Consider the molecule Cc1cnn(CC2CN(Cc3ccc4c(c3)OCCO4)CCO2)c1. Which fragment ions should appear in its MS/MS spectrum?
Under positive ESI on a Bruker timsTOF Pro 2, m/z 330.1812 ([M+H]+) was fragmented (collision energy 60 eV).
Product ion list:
[
77.039: I = 50
91.054: I = 14
93.070: I = 11
103.055: I = 9
105.034: I = 24
121.065: I = 25
123.044: I = 66
131.050: I = 13
149.060: I = 100
]
